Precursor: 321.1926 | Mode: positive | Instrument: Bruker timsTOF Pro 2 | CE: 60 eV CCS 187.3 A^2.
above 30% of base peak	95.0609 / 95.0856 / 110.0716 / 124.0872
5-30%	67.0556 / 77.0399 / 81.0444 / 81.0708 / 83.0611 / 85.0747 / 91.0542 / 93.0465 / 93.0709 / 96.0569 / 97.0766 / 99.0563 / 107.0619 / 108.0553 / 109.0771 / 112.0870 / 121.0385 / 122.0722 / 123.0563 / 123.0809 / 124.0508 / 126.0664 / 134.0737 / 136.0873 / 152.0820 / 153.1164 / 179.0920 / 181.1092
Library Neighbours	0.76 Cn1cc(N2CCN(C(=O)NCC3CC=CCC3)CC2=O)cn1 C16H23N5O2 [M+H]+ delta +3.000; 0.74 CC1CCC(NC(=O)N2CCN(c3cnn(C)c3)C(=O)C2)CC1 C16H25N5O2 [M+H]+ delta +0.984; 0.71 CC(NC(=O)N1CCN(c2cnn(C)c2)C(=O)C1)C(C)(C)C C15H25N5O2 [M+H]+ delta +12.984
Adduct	[M+H]+
Neutral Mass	320.1848
Formula	C16H24N4O3
Smiles	Cn1cc(N2CCN(C(=O)C(O)C3CCCCC3)CC2=O)cn1
Name	4-(2-cyclohexyl-2-hydroxyacetyl)-1-(1-methyl-1H-pyrazol-4-yl)piperazin-2-one
